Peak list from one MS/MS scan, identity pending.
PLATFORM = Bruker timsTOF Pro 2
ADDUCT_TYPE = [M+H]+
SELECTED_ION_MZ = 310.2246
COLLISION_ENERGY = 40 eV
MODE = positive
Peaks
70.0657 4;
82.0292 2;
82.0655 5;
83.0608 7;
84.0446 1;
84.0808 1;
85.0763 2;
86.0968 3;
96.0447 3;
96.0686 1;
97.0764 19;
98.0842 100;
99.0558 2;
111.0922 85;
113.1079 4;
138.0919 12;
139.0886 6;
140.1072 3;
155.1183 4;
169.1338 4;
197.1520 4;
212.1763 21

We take [M+H]+, so the intact neutral weighs 310.2246 - 1.0073 = 309.2173 Da.
10 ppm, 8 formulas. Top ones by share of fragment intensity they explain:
C12H28FN5O3 -1.0 ppm, 41%
C13H32N3O3P -2.6 ppm, 41%
C15H27N5O2 +2.7 ppm, 100%
C10H28ClN9 +5.5 ppm, 39%
C10H25F2N9 -9.0 ppm, 95%
Fragment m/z 139.0886 (C7H11N2O+) is derivable from C15H27N5O2 only; C10H25F2N9 lacks the atoms for it.
On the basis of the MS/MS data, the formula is C15H27N5O2 (+2.7 ppm; 5 rings and double bonds).
Peak-by-peak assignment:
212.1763 C11H22N3O+, loss of C4H6N2O
139.0886 C7H11N2O+, loss of C8H17N3O
138.0919 C8H12NO+, loss of C7H16N4O
111.0922 C6H11N2+, loss of C9H17N3O2
98.0842 C5H10N2+, loss of C10H18N3O2
97.0764 C5H9N2+, loss of C10H19N3O2
83.0608 C4H7N2+, loss of C11H21N3O2
Our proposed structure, CCc1nnc(CN2CCN(CC(=O)NCC(C)C)CC2)o1, matches the formula C15H27N5O2.
